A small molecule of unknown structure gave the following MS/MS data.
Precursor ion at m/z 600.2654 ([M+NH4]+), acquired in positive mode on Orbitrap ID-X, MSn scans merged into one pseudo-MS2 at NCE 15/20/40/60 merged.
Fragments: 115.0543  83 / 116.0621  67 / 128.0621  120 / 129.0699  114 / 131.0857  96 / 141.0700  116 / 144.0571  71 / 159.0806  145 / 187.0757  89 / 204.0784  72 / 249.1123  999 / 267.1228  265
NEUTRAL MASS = 582.2312
PRECURSOR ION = C28H42NO13+
FRAGMENTS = 267.1228 C14H19O5+; 249.1123 C14H17O4+; 204.0784 C12H12O3+; 187.0757 C12H11O2+; 159.0806 C11H11O+; 144.0571 C10H8O+; 116.0621 C9H8+; 115.0543 C9H7+
FORMULA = C28H38O13
RDBE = 10
CLASS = Lignan glycosides
GROUPS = phenol; alcohol; methoxy; glycoside; benzene ring
SMILES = COc1cc(C2c3c(cc(OC)c(O)c3OC)CC(COC3OC(CO)C(O)C(O)C3O)C2CO)cc(OC)c1O
